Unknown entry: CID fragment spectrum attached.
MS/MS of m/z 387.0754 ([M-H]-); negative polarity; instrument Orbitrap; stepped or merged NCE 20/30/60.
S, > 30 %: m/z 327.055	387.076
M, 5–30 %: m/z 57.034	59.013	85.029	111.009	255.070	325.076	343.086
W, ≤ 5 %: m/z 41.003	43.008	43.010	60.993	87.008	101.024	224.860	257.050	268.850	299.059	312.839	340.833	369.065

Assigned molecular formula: C18H22Cl2O5. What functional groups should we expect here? carboxylic acid, lactone, alcohol, benzene ring, aryl chloride. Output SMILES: O=C(O)CC1(O)CC(CCCCCCc2ccc(Cl)cc2Cl)OC1=O.
